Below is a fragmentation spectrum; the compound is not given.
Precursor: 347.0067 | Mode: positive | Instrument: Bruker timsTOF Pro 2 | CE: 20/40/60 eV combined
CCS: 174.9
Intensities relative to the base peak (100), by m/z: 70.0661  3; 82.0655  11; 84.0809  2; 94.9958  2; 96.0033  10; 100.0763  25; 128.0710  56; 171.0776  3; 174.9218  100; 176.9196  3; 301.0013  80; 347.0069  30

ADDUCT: [M+H]+
FORMULA: C12H15BrN2O3S
SMILES: O=C(CN1CCCC1C(=O)O)NCc1cc(Br)cs1
